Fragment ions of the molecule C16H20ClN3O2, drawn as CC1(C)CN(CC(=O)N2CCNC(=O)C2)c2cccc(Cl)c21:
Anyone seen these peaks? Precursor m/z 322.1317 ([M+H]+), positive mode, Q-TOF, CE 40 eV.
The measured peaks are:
194.074 100
179.050 2
166.043 6
165.035 3
164.027 3
159.105 10
158.097 4
152.027 8
144.081 6
131.074 3
117.058 4
